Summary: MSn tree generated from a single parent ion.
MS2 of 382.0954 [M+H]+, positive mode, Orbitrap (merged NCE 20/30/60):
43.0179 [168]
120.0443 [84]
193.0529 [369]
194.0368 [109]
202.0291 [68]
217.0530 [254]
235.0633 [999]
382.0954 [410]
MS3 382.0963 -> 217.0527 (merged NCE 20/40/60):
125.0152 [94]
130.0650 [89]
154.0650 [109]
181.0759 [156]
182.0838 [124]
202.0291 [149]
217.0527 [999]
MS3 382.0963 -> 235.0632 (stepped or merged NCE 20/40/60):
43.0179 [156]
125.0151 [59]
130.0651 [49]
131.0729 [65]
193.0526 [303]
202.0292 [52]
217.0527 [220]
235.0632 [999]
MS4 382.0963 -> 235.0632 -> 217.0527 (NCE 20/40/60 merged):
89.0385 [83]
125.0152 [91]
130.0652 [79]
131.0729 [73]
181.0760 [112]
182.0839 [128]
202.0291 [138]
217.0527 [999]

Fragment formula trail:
C20H17ClN3O3+ -(C8H7NO3)-> C12H10ClN2+
C20H17ClN3O3+ -(C8H5NO2)-> C12H12ClN2O+ -(H2O)-> C12H10ClN2+
Question: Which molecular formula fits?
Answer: C20H16ClN3O3
Question: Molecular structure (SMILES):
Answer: c1ccccc1N1C(=O)C2C(C(C)=O)=NN(c3cccc(Cl)c3C)C2C1=O
